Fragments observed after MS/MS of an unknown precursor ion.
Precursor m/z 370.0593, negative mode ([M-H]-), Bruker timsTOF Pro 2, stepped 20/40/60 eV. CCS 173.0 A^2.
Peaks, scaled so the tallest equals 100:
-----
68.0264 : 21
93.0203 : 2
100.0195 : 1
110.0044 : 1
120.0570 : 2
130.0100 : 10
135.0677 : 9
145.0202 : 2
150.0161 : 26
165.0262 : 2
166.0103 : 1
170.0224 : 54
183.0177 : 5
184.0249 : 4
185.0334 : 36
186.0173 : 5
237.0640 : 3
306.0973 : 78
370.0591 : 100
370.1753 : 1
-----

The [M-H]- assignment implies a neutral mass of 370.0593 + 1.0073 = 371.0666 Da.
Elemental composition C14H12F3N5O2S (+0.5 ppm, RDBE 10), picked from 143 formulas within 10 ppm.
Here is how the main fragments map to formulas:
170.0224 C8H3F3N-, loss of C6H8N4O2S
150.0161 C8H2F2N-, loss of C6H9FN4O2S
135.0677 C6H7N4-, loss of C8H4F3NO2S
130.0100 C8HFN-, loss of C6H10F2N4O2S
68.0264 C2H2N3-, loss of C12H9F3N2O2S
Conclusion: 4-cyano-N-{5H,6H,7H,8H-[1,2,4]triazolo[1,5-a]pyridin-8-yl}-2-(trifluoromethyl)benzene-1-sulfonamide, C14H12F3N5O2S, N#Cc1ccc(S(=O)(=O)NC2CCCn3ncnc32)c(C(F)(F)F)c1.
